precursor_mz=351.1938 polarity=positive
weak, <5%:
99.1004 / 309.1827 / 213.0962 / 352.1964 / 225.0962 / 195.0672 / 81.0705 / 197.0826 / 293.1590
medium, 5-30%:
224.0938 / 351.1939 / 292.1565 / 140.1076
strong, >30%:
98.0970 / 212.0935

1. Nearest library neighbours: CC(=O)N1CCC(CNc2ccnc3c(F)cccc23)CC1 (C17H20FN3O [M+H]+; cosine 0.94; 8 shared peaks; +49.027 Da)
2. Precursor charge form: [M+H]+
3. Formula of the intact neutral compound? C19H22N6O
4. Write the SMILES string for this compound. CC(=O)N1CCC(CNc2ncnc3c2ncn3-c2ccccc2)CC1
5. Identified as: 1-(4-{[(9-phenyl-9H-purin-6-yl)amino]methyl}piperidin-1-yl)ethan-1-one
6. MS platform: Bruker timsTOF Pro 2
7. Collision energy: 40 eV
8. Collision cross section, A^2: 185.9
